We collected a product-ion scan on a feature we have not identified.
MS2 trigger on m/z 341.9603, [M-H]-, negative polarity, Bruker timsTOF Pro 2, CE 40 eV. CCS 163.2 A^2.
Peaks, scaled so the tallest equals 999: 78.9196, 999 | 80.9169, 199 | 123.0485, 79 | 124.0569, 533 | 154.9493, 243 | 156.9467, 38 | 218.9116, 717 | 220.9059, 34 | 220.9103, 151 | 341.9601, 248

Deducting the [M-H]- adduct from the precursor gives 341.9603 + 1.0073 = 342.9676 Da.
The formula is C13H11BrFNO2S (-0.6 ppm, RDBE 8).
Annotated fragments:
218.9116 C6H4BrO2S-, loss of C7H6FN
154.9493 C6H4Br-, loss of C7H6FNO2S
124.0569 C7H7FN-, loss of C6H3BrO2S
123.0485 C7H6FN-, loss of C6H4BrO2S
78.9196 Br-, loss of C13H10FNO2S; bromide
Fragment-to-structure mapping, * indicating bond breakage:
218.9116 *S(=O)(=O)c1cccc(Br)c1
154.9493 *c1cccc(Br)c1
124.0569 *Nc1cc(F)ccc1C
123.0485 *Nc1cc(F)ccc1C
Output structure Cc1ccc(F)cc1NS(=O)(=O)c1cccc(Br)c1, formula C13H11BrFNO2S.
